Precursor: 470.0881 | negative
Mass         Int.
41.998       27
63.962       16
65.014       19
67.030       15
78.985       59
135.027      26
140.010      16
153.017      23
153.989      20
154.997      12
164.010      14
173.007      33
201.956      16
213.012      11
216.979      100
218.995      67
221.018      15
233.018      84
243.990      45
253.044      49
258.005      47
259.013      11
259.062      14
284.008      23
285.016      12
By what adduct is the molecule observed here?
[M-H]-
Formula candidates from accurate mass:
C17H19F2N7O3S2 (-1.1 ppm), C19H23ClN3O7P (-1.8 ppm), C17H24Cl2FN3O7 (-4.6 ppm); 182 CHNOPSFCl formulas within 5 ppm
Write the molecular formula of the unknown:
C17H19F2N7O3S2
Note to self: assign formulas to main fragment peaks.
78.985 CH3O2S-, 67.030 C3H3N2-, 65.014 C3HN2-, 63.962 O2S-, 41.998 CNO-
Diagnostic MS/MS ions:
41.998 = cyanate
Proposed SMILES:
Cc1nc(NC(=O)NCCc2nnn(CCF)n2)sc1-c1ccc(S(C)(=O)=O)c(F)c1
Compound:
NVP-QAV-572
Instrument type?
Orbitrap ID-X
Collision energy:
60% (normalized)
